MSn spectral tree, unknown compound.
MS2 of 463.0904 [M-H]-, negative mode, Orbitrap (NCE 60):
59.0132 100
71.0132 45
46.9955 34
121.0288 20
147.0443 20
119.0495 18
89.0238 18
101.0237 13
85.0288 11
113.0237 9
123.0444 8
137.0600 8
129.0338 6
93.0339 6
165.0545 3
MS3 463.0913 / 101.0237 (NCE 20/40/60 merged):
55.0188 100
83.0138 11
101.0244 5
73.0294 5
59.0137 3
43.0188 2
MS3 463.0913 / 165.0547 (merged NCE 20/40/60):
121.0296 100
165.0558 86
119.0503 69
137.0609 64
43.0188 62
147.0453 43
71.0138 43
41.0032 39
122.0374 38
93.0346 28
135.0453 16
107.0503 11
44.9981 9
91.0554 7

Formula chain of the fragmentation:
C18H23O12S-, minus C14H18O9S gives C4H5O3-
C18H23O12S-, minus C9H14O9S gives C9H9O3-
1. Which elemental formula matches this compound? C18H24O12S
2. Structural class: Prenol lipids
3. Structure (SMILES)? CSC(=O)OCC1=CC(O)C2C(C(=O)O)=COC(OC3OC(CO)C(O)C(O)C3O)C12
4. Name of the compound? paederosidic acid
